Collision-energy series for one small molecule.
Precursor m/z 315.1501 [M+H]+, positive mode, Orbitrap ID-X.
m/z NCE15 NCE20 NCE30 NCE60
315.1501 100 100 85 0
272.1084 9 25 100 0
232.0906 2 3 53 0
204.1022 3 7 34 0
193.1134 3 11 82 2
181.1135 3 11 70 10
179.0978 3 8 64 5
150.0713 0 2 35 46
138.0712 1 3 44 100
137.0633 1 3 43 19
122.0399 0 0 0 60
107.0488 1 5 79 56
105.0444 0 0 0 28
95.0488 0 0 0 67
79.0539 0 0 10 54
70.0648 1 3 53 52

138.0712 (C8H9FN+) becomes the base peak at high energy, while 315.1501 (C18H20FN2O2+) holds that role at low energy.
formula	C18H19FN2O2
smiles	O=C(COc1ccccc1)N1CCN(c2ccccc2F)CC1
